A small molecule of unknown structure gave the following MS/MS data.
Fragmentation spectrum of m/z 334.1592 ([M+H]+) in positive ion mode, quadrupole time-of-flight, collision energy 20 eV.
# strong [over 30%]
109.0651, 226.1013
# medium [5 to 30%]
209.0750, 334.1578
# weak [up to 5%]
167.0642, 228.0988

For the [M+H]+ case the neutral comes to 334.1592 - 1.0073 = 333.1519 Da.
Tolerance 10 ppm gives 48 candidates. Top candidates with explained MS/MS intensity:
C10H23N9S2 +0.4 ppm, 98%
C14H24FN3O3S -1.0 ppm, 100%
C17H23N3O2S +2.5 ppm, 100%
C15H28NO3PS -2.5 ppm, 100%
C14H21F2N3O4 +5.7 ppm, 100%
Coverage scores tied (C17H23N3O2S, C14H21F2N3O4); formula set to C17H23N3O2S (+2.5 ppm, RDBE 8).
Fragment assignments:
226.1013 C10H16N3OS+, loss of C7H8O
209.0750 C10H13N2OS+, loss of C7H11NO
167.0642 C8H11N2S+, loss of C9H13NO2
109.0651 C7H9O+, loss of C10H15N3OS
Rough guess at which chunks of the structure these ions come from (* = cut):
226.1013 *N1CCC(NC(C)=O)(c2nc(C)cs2)C1
209.0750 *CCC(C*)(NC(C)=O)c1nc(C)cs1
167.0642 *N1CCC(*)(c2nc(C)cs2)C1
109.0651 *Cc1ccc(CC)o1
Here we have N-{1-[(5-ethylfuran-2-yl)methyl]-3-(4-methyl-1,3-thiazol-2-yl)pyrrolidin-3-yl}acetamide, C17H23N3O2S, whose SMILES is CCc1ccc(CN2CCC(NC(C)=O)(c3nc(C)cs3)C2)o1.
